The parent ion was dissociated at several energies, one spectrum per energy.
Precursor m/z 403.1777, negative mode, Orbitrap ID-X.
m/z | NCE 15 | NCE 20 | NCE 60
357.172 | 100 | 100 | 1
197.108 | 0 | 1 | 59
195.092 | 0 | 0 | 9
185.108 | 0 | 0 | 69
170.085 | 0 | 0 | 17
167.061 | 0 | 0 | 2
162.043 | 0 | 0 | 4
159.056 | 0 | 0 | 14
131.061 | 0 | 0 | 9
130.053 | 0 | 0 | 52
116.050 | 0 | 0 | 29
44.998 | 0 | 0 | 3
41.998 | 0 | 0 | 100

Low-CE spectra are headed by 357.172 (C22H21N4O-); high-CE spectra are headed by 41.998 (CNO-).
{"adduct": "[M+HCOO]-", "fragments": "357.172 C22H21N4O-, 197.108 C13H13N2-, 185.108 C12H13N2-, 170.085 C11H10N2-, 159.056 C9H7N2O-, 130.053 C8H6N2-, 116.050 C8H6N-, 41.998 CNO-", "formula": "C22H22N4O", "smiles": "Cc1cc(C#N)ccc1C(=O)N1CCC(Cc2nc3ccccc3[nH]2)CC1"}
